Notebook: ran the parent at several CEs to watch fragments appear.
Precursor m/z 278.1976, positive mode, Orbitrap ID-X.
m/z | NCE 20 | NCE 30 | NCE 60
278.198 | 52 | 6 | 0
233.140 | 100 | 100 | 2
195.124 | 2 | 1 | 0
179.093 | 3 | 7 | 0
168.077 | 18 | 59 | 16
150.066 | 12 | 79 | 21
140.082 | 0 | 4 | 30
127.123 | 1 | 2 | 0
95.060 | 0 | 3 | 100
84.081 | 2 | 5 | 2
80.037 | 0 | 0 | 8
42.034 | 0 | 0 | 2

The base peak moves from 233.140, C12H17N4O+, at the lowest energy to 95.060, C5H7N2+, at the highest.
How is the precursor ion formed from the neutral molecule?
[M+H]+
From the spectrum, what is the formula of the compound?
C14H23N5O
What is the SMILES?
CN(C)c1cnc(C(=O)N2CCCC(N(C)C)C2)cn1
